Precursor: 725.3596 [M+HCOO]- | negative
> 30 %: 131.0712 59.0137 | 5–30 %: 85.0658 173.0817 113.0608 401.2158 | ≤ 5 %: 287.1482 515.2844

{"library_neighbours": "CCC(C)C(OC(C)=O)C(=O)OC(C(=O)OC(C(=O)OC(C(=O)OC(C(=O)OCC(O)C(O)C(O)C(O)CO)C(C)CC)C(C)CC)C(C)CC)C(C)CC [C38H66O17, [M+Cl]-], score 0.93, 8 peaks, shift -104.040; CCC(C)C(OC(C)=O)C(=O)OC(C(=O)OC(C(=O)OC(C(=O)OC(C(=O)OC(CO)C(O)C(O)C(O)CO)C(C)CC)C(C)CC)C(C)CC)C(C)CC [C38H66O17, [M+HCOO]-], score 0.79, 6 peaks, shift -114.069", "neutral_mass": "680.3619", "formula": "C32H56O15", "precursor_ion": "C33H57O17-", "fragments": "173.0817 C8H13O4-, 131.0712 C6H11O3-, 113.0608 C6H9O2-, 85.0658 C5H9O-, 59.0137 C2H3O2-", "diagnostic_ions": "59.0137 = acetate or sugar cross-ring ion", "class": "Depsipeptides", "smiles": "CCC(C)C(OC(C)=O)C(=O)OC(C(=O)OC(C(=O)OC(C(=O)OCC(O)C(O)C(O)C(O)CO)C(C)CC)C(C)CC)C(C)CC", "instrument": "Orbitrap ID-X, MSn scans merged into one pseudo-MS2", "collision_energy": "NCE 15/20/40/60 merged"}
